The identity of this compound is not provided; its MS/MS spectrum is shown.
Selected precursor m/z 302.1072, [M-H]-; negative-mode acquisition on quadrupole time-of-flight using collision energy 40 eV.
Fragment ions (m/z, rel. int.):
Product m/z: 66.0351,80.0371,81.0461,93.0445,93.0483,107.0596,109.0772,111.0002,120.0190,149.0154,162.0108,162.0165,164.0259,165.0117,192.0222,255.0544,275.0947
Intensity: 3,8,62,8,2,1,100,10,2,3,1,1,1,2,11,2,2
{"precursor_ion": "C16H17ClN3O-", "fragments": "192.0222 C10H7ClNO-, 111.0002 C6H4Cl-, 109.0772 C6H9N2-, 93.0445 C5H5N2-, 81.0461 C4H5N2-, 80.0371 C4H4N2-", "formula": "C16H18ClN3O", "rdbe": "9", "smiles": "CCCc1cc(C(=O)NC2CC2c2ccc(Cl)cc2)[nH]n1"}
